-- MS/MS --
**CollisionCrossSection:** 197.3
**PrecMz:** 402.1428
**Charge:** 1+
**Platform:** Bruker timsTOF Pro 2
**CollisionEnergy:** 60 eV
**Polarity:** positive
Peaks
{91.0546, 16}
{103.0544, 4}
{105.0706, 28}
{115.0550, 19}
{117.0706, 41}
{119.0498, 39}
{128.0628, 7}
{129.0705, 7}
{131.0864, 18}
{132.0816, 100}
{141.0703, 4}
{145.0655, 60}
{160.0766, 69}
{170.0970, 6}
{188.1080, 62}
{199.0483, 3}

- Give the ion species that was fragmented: [M+H]+
- Monoisotopic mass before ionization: 401.1351
- Ion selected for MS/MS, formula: C21H19F3N3O2+
- What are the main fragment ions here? 141.0703 C11H9+; 103.0544 C8H7+; 91.0546 C7H7+
- Fragment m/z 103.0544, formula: C8H7+
- Write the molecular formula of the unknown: C21H18F3N3O2
- Notes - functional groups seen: tertiary amine, benzene ring, pyrrolidine, trifluoromethyl
- Candidate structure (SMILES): FC(F)(F)c1cccc(-c2noc(CN3CCC4(C3)OCc3ccccc34)n2)c1
